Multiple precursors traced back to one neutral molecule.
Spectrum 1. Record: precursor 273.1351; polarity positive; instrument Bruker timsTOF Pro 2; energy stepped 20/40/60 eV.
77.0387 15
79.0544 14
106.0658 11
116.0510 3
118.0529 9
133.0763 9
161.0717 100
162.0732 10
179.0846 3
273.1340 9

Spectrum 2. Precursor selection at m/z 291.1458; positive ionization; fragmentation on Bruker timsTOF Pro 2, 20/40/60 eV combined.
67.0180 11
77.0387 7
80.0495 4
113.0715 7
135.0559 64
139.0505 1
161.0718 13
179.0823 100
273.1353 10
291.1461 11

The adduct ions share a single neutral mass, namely 290.1384 from 273.1351 as [M+H-H2O]+, 290.1385 from 291.1458 as [M+H]+.
Question: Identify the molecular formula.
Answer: C14H18N4O3
Question: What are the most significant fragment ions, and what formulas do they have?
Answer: from the [M+H]+ precursor, 273.1353 C14H17N4O2+; 179.0823 C9H11N2O2+; 161.0718 C9H9N2O+; 135.0559 C7H7N2O+; 67.0180 C4H3O+
Question: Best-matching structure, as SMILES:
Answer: o1ccc(CN(C)C(=O)c2n[nH]c3c2CC(C)OC3C)n1
Question: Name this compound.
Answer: rac-(5R,7S)-N,5,7-trimethyl-N-[(1,2-oxazol-3-yl)methyl]-1H,4H,5H,7H-pyrano[3,4-c]pyrazole-3-carboxamide
